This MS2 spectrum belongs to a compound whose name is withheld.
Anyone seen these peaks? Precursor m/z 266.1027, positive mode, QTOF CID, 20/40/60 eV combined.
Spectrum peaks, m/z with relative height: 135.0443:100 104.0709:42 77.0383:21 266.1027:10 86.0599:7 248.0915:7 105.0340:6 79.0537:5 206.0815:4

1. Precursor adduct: [M+H]+
2. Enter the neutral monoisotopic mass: 265.0950
3. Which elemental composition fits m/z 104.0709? C4H10NO2+
4. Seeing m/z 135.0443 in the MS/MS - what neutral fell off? C5H9NO3
5. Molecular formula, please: C13H15NO5
6. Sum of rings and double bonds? 7
7. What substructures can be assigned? carboxylic acid, amide, benzene ring
8. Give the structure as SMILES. CN(CCC(=O)O)C(=O)Cc1ccc2c(c1)OCO2
